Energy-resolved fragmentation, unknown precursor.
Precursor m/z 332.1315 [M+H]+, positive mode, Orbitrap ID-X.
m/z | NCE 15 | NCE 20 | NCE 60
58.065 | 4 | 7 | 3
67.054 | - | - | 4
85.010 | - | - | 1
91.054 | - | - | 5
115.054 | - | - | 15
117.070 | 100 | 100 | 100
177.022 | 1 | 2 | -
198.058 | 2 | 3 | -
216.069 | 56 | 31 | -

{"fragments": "216.069 C9H14NO3S+, 117.070 C9H9+, 115.054 C9H7+", "formula": "C18H21NO3S", "smiles": "c1cccc2c1CCC2N(CC=C)C(=O)CC1C=CS(=O)(=O)C1"}
